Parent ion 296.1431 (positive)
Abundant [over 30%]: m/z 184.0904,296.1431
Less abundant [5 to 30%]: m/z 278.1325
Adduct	[M+H]+
Neutral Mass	295.1354
Candidate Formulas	C12H15F2N7 (+0.4 ppm), C14H21N3O2S (+1.3 ppm), C11H22FN3O3S (-2.6 ppm), C19H18FNO (-4.8 ppm); 14 CHNOPSFCl formulas within 5 ppm
Formula	C14H21N3O2S
Smiles	O=C(N1CCN(Cc2cscn2)CC1)C1(O)CCCC1
Instrument	Orbitrap ID-X
Collision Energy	NCE 20%
